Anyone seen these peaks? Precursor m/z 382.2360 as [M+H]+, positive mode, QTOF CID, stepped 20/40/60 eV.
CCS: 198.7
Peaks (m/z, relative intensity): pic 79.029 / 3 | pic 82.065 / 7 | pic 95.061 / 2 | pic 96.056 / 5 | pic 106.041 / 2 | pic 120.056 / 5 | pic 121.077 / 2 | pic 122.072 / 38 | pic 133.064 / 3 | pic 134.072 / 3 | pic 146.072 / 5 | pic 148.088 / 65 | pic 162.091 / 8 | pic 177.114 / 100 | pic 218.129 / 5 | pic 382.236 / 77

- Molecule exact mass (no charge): 381.2277
- Identify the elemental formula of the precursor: C20H28N7O+
- For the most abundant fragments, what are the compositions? 218.129 C12H16N3O+, 177.114 C9H13N4+, 162.091 C10H12NO+, 148.088 C8H10N3+, 146.072 C8H8N3+, 122.072 C6H8N3+, 96.056 C4H6N3+, 82.065 C5H8N+
- Provide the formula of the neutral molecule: C20H27N7O
- Putative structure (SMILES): O=C(CCN1CCN(c2ncccn2)CC1)N1CCN(c2ccccn2)CC1
